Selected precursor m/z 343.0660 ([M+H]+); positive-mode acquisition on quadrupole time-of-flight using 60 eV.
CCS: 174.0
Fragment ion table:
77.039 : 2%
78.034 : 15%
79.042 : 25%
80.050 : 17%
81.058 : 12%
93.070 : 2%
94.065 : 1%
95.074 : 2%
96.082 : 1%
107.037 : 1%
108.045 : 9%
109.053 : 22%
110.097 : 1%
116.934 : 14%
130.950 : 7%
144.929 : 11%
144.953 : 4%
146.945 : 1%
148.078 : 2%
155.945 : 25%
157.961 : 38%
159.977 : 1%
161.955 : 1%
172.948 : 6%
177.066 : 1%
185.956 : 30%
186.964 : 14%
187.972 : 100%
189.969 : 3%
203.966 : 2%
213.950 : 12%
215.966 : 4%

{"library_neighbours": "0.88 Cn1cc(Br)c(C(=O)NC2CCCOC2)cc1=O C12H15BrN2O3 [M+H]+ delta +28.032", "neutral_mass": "342.0579", "formula": "C14H19BrN2O3", "rdbe": "6", "groups": "amide; alcohol; pyridine; piperidine; aryl bromide", "smiles": "Cn1cc(Br)c(C(=O)N2CCC(C)(CO)CC2)cc1=O"}
